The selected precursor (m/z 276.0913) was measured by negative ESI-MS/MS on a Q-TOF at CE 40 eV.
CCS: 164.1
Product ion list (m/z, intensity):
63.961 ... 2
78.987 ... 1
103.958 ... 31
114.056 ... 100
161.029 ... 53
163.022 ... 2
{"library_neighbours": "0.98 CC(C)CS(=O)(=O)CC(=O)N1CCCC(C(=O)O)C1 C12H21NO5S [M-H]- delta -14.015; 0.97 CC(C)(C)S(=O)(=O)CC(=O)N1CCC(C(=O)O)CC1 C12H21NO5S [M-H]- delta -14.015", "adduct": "[M-H]-", "neutral_mass": "277.0984", "candidate_formulas": "C11H19NO5S (+0.7 ppm), C14H16ClN3O (+1.4 ppm), C13H16N3O2P (+2.0 ppm), C9H16FN5O2S (-8.3 ppm); 26 CHNOPSFCl formulas within 10 ppm", "formula": "C11H19NO5S", "fragments": "161.029 C6H9O3S-; 114.056 C5H8NO2-; 103.958 C2O3S-", "rdbe": "3", "name": "1-[2-(2-methylpropane-2-sulfonyl)acetyl]pyrrolidine-3-carboxylic acid", "smiles": "C(=O)(O)C1CCN(C(=O)CS(=O)(=O)C(C)(C)C)C1"}
